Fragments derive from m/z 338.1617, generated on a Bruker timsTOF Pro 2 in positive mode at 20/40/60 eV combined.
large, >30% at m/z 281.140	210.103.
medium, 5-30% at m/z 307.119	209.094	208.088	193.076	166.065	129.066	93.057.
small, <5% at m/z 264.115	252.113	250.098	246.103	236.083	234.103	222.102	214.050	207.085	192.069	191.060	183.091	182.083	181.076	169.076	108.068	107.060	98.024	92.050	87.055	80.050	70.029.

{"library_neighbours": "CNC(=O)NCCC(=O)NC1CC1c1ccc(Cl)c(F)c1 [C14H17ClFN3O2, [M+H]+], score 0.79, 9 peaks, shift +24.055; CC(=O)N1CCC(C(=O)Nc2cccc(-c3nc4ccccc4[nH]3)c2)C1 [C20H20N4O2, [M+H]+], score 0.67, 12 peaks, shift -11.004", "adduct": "[M+H]+", "formula": "C18H19N5O2", "fragments": "307.119 C17H15N4O2+, 281.140 C16H17N4O+, 210.103 C13H12N3+", "groups": "amide; urea; benzene ring; pyrazole", "smiles": "CNC(=O)NCCC(=O)Nc1ccc(-n2ncc3ccccc32)cc1"}
